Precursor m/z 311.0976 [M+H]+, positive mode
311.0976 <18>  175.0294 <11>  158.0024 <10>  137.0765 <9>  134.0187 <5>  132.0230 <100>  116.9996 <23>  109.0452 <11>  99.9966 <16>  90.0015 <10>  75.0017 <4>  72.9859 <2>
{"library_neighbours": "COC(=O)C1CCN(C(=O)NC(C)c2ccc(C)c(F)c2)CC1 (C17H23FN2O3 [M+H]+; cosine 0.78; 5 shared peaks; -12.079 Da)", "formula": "C13H15FN4O2S", "fragments": "132.0230 C3H6N3OS+, 109.0452 C7H6F+, 99.9966 C2H2N3S+", "diagnostic_ions": "109.0452 = fluorobenzyl", "name": "1-[2-(3-fluorophenyl)propan-2-yl]-3-(5-methoxy-1,3,4-thiadiazol-2-yl)urea", "smiles": "COc1nnc(NC(=O)NC(C)(C)c2cccc(F)c2)s1", "instrument": "Bruker timsTOF Pro 2", "collision_energy": "20/40/60 eV combined", "ccs": "168.8"}
